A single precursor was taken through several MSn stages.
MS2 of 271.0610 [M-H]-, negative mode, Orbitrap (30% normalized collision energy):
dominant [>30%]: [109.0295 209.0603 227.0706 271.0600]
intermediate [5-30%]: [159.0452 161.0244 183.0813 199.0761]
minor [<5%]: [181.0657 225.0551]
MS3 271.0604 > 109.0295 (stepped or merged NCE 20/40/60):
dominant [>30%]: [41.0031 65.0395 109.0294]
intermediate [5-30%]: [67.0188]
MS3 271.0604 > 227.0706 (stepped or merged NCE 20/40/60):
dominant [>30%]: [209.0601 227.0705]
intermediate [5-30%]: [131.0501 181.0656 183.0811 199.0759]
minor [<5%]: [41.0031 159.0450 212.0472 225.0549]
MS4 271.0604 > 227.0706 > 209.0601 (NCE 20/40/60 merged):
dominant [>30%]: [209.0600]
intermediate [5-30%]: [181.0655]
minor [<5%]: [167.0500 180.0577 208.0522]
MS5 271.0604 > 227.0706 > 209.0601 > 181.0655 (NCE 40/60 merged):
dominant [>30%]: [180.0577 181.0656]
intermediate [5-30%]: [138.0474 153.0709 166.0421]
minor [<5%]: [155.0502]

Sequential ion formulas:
C15H11O5- -(C9H6O3)-> C6H5O2-
C15H11O5- -(CO2)-> C14H11O3- -(H2O)-> C14H9O2- -(CO)-> C13H9O-
Molecular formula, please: C15H12O5. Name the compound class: Benzofurans / Benzofuranones. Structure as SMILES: Cc1cc(O)c2c(c1)C(=O)OC2c1c(O)cccc1O.
